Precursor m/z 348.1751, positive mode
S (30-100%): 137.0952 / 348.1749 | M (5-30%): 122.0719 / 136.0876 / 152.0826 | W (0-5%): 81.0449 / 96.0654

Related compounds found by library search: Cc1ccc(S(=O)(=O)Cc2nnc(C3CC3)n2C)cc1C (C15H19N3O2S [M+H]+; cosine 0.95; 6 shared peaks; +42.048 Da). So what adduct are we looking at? [M+H]+. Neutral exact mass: 347.1667. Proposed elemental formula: C18H25N3O2S. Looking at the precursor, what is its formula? C18H26N3O2S+. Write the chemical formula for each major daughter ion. 136.0876 C7H10N3+; 122.0719 C6H8N3+; 81.0449 C4H5N2+. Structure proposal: Cc1ccc(C(C)(C)C)cc1S(=O)(=O)Cc1nnc(C2CC2)n1C. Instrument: Bruker timsTOF Pro 2. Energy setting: stepped 20/40/60 eV. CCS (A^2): 189.4.
